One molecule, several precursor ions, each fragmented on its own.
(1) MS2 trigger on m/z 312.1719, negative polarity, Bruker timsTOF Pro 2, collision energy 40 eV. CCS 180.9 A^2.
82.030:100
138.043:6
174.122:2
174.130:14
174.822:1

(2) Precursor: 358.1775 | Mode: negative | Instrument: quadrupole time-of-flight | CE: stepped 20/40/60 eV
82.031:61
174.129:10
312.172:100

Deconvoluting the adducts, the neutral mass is 313.1792 from 312.1719 as [M-H]-; 313.1793 from 358.1775 as [M+HCOO]-.
Formula	C18H23N3O2
Fragments	from the [M-H]- precursor, 174.130 C12H16N-; 138.043 C6H6N2O2-; 82.030 C4H4NO-
Smiles	Cc1cc(CNC(=O)C(c2cccnc2)C2CCCCC2)no1
